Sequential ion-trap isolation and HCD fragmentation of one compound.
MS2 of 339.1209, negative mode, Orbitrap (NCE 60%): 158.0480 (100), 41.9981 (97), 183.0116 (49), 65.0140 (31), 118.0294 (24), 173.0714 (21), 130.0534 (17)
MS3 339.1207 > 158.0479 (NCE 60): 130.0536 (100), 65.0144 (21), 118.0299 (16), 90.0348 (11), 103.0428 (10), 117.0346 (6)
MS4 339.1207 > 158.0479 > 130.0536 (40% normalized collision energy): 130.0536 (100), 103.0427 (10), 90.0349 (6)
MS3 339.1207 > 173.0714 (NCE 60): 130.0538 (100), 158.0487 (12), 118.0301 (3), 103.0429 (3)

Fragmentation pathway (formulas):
C16H15N6O3- -(C9H11NO3)-> C7H4N5-
C16H15N6O3- -(C6H6N4O2)-> C10H9N2O-
{"adduct": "[M-H]-", "formula": "C16H16N6O3", "smiles": "COc1cccc(-c2cc(C(=O)Nc3cnn(CC(N)=O)c3)[nH]n2)c1", "name": "N-[1-(carbamoylmethyl)-1H-pyrazol-4-yl]-3-(3-methoxyphenyl)-1H-pyrazole-5-carboxamide"}
